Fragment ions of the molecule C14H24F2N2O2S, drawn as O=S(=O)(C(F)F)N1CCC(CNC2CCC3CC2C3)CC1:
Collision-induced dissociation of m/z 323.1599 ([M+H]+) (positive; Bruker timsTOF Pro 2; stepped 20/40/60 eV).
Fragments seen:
67.054	14 C5H7+
93.070	8 C7H9+
95.086	100 C7H11+
98.096	3 C6H12N+
162.059	3 C6H12NO2S+
212.056	7 C7H12F2NO2S+
229.082	13 C7H15F2N2O2S+
323.160	42 C14H25F2N2O2S+
